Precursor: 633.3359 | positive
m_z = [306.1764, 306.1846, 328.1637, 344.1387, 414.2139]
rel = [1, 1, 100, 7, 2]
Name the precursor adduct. [2M+Na]+
Molecule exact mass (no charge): 305.1739
What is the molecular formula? C16H23N3O3
Formula, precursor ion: C32H46N6NaO6+
Instrument: Bruker timsTOF Pro 2
Energy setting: 20/40/60 eV combined
CCS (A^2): 234.2
